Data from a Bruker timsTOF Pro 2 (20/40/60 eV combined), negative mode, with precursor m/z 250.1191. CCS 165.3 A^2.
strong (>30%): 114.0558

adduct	[M-H]-
formula	C12H17N3O3
smiles	C1CCC(C(=O)O)N1C(=O)Cc1ccn(CC)n1
